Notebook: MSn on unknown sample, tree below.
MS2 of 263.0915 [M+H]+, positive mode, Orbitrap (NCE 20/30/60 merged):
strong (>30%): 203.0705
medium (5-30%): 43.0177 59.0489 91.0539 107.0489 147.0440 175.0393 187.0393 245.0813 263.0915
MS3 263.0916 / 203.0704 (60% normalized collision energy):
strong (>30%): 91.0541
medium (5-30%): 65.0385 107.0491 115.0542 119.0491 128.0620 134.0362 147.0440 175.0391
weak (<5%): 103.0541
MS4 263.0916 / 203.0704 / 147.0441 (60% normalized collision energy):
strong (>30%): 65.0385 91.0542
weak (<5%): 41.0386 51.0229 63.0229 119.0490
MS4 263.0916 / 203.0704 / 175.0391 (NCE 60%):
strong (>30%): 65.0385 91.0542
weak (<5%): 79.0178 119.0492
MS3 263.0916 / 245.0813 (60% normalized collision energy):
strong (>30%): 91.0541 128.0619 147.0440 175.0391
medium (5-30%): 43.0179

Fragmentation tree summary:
C14H15O5+, minus C2H4O2 gives C12H11O3+, minus C3H4O gives C9H7O2+
C14H15O5+, minus C2H4O2 gives C12H11O3+, minus C2H4 gives C10H7O3+
C14H15O5+, minus H2O gives C14H13O4+
Formula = C14H14O5
Class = Coumarins and derivatives / Pyranocoumarins
Smiles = CC1(C)Oc2ccc3ccc(=O)oc3c2C(O)C1O
Name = Khellactone
Main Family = Apiaceae
